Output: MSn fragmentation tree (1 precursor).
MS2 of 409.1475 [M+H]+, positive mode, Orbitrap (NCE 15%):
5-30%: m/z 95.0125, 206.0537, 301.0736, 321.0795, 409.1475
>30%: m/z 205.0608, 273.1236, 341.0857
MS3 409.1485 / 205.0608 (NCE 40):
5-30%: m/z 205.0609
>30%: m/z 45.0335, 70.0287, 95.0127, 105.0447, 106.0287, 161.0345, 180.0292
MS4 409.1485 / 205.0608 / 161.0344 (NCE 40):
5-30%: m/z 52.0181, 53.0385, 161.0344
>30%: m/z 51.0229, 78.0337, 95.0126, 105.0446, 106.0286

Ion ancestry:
C19H20F3N4O3+, minus C9H11F3N2 gives C10H9N2O3+, minus C2H4O gives C8H5N2O2+
{"formula": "C19H19F3N4O3", "smiles": "O=C(c1cc(-c2ccco2)on1)N(CCn1ccc(C(F)(F)F)n1)C1CCCC1"}
